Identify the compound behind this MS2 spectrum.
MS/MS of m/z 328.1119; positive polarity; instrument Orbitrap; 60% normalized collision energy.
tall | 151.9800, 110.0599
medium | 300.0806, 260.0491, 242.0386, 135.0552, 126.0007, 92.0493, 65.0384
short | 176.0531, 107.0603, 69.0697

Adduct [M+H]+ -> M = 328.1119 - 1.0073 = 327.1046 Da
Against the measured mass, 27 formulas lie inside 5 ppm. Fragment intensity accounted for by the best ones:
C9H19ClFN7OS +0.6 ppm, 97%
C11H16F3N3O5 +1.3 ppm, 94%
C17H17N3O2S +1.5 ppm, 100%
C14H18FN3O3S -2.0 ppm, 91%
Top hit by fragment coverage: C17H17N3O2S [+1.5 ppm, RDBE 11]
Reading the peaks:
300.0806 C15H14N3O2S+, loss of ethylene (C2H4)
260.0491 C12H10N3O2S+, loss of C5H8
242.0386 C12H8N3OS+, loss of C5H10O
151.9800 C6H2NO2S+, loss of C11H16N2
92.0493 C6H6N+, loss of C11H12N2O2S
Assign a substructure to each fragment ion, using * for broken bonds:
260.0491 *n1c(=O)n(Cc2ccccn2)c(=O)c2sccc21
92.0493 *Cc1ccccn1
We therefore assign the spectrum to O=c1c2sccc2n(CC2CCC2)c(=O)n1Cc1ccccn1, a compound of formula C17H17N3O2S.
